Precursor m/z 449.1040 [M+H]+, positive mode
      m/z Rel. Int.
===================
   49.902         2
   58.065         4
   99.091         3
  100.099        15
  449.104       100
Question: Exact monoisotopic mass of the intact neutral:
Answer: 448.0972
Question: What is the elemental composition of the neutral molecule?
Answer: C20H21ClN4O4S
Question: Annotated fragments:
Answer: 100.099 C5H12N2+, 99.091 C5H11N2+, 58.065 C3H8N+
Question: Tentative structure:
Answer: COc1ccc(-c2nnc(-c3cc(S(=O)(=O)N4CCN(C)CC4)ccc3Cl)o2)cc1
Question: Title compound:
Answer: 1-{4-CHLORO-3-[5-(4-METHOXYPHENYL)-1,3,4-OXADIAZOL-2-YL]BENZENESULFONYL}-4-METHYLPIPERAZINE
Question: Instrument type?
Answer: Orbitrap ID-X
Question: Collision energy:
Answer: NCE 20
